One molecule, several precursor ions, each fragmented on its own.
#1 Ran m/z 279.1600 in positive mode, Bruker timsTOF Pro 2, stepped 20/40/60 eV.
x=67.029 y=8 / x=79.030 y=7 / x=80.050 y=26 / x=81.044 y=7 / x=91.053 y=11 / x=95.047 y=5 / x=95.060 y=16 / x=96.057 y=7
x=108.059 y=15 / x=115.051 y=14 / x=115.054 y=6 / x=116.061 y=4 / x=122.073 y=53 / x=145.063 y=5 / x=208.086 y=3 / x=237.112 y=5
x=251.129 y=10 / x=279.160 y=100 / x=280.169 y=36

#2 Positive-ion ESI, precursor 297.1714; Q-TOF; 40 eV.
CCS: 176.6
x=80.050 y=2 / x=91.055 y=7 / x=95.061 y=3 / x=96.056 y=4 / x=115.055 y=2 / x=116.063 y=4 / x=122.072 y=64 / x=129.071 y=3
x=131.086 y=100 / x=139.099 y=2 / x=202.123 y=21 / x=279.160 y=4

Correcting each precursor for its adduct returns 296.1633 from 279.1600 as [M+H-H2O]+; 296.1641 from 297.1714 as [M+H]+.
MolecularFormula:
C17H20N4O
Which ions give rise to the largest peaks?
from the [M+H-H2O]+ precursor, 251.129 C15H15N4+; 122.073 C6H8N3+; 96.057 C4H6N3+; 91.053 C7H7+; 67.029 C3H3N2+
Give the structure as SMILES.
O=C(Cc1ccc2c(c1)CCC2)NCCNc1ncccn1
Best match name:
2-(2,3-dihydro-1H-inden-5-yl)-N-{2-[(pyrimidin-2-yl)amino]ethyl}acetamide
